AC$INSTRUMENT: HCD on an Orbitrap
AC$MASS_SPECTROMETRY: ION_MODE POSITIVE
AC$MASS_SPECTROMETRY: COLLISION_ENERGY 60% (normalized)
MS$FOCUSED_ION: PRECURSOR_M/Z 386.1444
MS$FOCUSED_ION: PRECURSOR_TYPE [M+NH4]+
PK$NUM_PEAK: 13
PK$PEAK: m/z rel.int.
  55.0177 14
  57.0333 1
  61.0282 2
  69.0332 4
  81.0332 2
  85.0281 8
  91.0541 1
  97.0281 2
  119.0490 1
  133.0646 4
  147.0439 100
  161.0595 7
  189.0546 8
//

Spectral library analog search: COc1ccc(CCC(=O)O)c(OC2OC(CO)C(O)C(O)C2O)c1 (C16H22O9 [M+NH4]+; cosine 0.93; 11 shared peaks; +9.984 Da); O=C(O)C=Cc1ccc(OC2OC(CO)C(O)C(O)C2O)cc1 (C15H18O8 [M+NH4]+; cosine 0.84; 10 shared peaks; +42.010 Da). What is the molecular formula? C17H20O9. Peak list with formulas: 189.0546 C11H9O3+, 147.0439 C9H7O2+, 55.0177 C3H3O+. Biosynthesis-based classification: Shikimates and Phenylpropanoids; Coumarins; Simple coumarins. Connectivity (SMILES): O=C(O)CCc1cc2ccoc2cc1OC1OC(CO)C(O)C(O)C1O. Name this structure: Cnidioside A. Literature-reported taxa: Ruta graveolens.
